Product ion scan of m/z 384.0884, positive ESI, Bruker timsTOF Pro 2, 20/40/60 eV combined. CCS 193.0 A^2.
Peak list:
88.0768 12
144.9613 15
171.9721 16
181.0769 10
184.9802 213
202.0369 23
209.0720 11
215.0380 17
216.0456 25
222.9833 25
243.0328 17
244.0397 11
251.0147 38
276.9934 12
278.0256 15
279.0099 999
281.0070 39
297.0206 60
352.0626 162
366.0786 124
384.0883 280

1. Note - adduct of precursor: [M+H]+
2. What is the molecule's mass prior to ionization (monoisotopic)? 383.0803
3. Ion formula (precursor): C17H20Cl2N3O3+
4. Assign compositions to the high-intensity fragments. 366.0786 C17H18Cl2N3O2+, 352.0626 C16H16Cl2N3O2+, 279.0099 C13H9Cl2N2O+, 251.0147 C12H9Cl2N2+
5. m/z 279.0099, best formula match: C13H9Cl2N2O+
6. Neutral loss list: H2O (water) to 366.0786, CH4O (methanol) to 352.0626
7. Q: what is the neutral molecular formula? C17H19Cl2N3O3
8. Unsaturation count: 9
9. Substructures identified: amide; alcohol; methoxy; benzene ring; pyrazole; aryl chloride
10. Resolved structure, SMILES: N(CC(O)COC)C(=O)c1nn(-c2ccc(Cl)cc2Cl)c2c1CCC2
